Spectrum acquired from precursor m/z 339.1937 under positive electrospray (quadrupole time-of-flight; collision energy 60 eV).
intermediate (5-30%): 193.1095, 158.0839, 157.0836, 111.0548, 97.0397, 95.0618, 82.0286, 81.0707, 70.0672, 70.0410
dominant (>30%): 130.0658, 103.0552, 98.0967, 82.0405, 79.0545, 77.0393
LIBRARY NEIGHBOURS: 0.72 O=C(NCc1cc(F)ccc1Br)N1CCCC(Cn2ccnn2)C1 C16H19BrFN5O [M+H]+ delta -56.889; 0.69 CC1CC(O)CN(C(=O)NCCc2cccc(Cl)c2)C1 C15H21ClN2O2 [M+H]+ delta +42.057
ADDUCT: [M+H]+
FORMULA: C18H22N6O
FRAGMENTS: 103.0552 C8H7+, 98.0967 C6H12N+, 79.0545 C6H7+
RDBE: 11
SMILES: c1cc(C#N)cc(CCNC(=O)N2CCCC(Cn3ccnn3)C2)c1
